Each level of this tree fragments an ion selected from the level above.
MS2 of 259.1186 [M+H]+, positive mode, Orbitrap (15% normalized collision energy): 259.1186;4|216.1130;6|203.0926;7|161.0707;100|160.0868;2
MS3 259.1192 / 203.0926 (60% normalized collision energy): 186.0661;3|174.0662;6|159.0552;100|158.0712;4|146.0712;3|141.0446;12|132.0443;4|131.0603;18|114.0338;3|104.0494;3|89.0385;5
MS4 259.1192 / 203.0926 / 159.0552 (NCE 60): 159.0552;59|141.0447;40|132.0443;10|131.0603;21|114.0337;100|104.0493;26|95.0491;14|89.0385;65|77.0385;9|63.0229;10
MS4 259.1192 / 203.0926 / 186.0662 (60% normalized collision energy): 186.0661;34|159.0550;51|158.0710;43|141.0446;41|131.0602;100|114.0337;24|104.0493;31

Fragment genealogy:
C13H15N4O2+, minus C3H4O gives C10H11N4O+, minus CH4N2 gives C9H7N2O+
C13H15N4O2+, minus C3H4O gives C10H11N4O+, minus H3N gives C10H8N3O+
FORMULA: C13H14N4O2
SMILES: CCc1nc(CNc2cccc3c2C(=O)NC3)no1
